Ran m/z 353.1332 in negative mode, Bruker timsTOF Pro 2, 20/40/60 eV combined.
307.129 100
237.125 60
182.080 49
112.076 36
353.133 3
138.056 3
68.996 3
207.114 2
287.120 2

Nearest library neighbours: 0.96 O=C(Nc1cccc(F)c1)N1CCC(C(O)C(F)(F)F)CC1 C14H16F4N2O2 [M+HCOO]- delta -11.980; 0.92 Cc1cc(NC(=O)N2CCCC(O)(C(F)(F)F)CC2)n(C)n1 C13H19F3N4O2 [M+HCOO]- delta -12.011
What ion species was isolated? [M+HCOO]-
What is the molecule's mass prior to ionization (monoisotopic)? 308.1348
Best-fit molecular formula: C13H19F3N2O3
Precursor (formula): C14H20F3N2O5-
Label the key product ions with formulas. 307.129 C13H18F3N2O3-; 182.080 C7H11F3NO-; 138.056 C7H8NO2-; 112.076 C6H10NO-
What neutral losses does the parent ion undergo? CH2O2 (formic acid from the adduct) to 307.129
Sum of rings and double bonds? 4
Connectivity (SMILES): O=C(NC1C2COCC21)N1CCCC(O)(C(F)(F)F)CC1
